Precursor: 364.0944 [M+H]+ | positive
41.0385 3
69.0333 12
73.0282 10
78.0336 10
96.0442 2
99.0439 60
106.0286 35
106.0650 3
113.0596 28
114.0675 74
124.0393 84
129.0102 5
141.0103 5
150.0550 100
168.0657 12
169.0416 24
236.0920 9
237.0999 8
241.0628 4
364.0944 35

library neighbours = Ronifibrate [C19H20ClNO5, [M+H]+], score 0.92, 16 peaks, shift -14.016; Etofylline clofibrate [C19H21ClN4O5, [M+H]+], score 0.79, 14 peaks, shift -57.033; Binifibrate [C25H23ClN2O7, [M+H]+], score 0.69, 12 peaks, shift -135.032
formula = C18H18ClNO5
precursor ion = C18H19ClNO5+
class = Phenoxyacetic acid derivatives
smiles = CC(C)(Oc1ccc(Cl)cc1)C(=O)OCCOC(=O)c1cccnc1
name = Etofibrate
instrument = Orbitrap ID-X
collision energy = stepped or merged NCE 15/20/30/60
